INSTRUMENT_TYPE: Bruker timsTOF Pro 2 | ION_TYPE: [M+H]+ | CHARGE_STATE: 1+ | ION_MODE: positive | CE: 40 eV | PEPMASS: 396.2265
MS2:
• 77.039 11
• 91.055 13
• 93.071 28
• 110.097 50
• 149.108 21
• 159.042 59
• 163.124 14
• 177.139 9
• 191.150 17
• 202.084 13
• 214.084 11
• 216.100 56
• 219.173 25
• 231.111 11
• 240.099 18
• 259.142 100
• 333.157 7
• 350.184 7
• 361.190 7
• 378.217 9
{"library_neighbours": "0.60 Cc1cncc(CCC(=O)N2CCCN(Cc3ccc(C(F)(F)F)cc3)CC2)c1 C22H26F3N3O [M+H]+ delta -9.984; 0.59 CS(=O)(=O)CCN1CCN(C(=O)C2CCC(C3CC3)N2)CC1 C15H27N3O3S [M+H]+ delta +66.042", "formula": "C21H28F3N3O", "fragments": "259.142 C13H18F3N2+; 216.100 C11H13F3N+; 159.042 C8H6F3+; 149.108 C9H13N2+; 110.097 C7H12N+", "rdbe": "8", "groups": "amide, primary amine, tertiary amine, benzene ring, trifluoromethyl", "smiles": "NC1(C(=O)N2CCCN(Cc3ccc(C(F)(F)F)cc3)CC2)CC2(CCC2)C1"}
